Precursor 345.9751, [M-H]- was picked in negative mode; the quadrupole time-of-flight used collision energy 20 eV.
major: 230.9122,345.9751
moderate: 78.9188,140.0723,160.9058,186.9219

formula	C12H14BrNO4S
smiles	O=C(O)C(Cc1sccc1Br)NC(=O)C1CCCO1
